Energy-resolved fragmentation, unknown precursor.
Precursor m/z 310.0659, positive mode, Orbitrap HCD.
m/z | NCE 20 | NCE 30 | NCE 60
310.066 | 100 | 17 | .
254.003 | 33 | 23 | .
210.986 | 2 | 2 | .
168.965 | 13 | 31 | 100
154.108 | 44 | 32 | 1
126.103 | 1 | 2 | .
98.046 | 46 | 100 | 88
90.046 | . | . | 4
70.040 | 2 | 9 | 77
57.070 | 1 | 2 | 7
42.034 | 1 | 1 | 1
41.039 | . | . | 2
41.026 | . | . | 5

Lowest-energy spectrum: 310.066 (C12H17BrN5+) on top. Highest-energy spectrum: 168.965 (C7H6Br+) on top.
Q: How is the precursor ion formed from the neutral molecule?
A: [M+H]+
Q: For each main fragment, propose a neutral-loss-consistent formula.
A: 254.003 C8H9BrN5+; 168.965 C7H6Br+; 154.108 C6H12N5+; 98.046 C2H4N5+
Q: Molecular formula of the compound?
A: C12H16BrN5
Q: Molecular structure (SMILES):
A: CCCCn1nnc(NCc2ccc(Br)cc2)n1
